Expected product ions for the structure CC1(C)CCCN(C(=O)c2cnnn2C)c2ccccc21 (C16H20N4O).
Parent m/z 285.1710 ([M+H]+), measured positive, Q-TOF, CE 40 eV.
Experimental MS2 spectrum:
STRONG, 30-100%: 142.0660, 146.0611, 160.0763, 285.1718. MEDIUM, 5-30%: 118.0657, 128.0505, 132.0451, 132.0816, 146.0970, 160.1129, 174.0922, 202.1234.
Ion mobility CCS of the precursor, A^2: 164.9
